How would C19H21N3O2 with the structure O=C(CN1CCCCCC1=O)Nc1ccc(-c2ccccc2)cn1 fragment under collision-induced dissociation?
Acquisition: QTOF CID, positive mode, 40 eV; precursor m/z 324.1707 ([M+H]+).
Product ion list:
[81.0701 (3) = C6H9+; 98.0968 (89) = C6H12N+; 108.0811 (2) = C7H10N+; 126.0918 (100) = C7H12NO+; 154.0868 (24) = C8H12NO2+; 171.0923 (31) = C11H11N2+; 278.1647 (5) = C18H20N3+; 306.1603 (3) = C19H20N3O+]
Collision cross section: 182.6
